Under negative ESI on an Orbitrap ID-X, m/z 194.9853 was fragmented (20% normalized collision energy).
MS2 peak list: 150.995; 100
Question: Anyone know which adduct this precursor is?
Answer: [M-H]-
Question: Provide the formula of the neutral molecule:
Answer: C9H5ClO3
Question: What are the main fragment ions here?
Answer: 150.995 C8H4ClO-
Question: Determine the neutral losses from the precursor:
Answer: CO2 (carbon dioxide) to 150.995
Question: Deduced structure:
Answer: O=C(O)c1oc2ccccc2c1Cl
